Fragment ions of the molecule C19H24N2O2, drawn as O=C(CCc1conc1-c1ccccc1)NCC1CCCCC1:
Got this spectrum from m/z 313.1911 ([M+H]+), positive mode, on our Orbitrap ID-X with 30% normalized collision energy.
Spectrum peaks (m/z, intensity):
{200.071;100, 158.060;81, 269.201;66, 182.154;40, 132.081;35, 173.107;25, 97.101;23, 55.054;20, 86.060;17, 146.060;17, 176.071;16, 313.190;14, 121.065;10, 199.087;10, 168.138;8, 172.076;7, 271.181;7, 160.076;7, 189.102;6, 130.065;6}
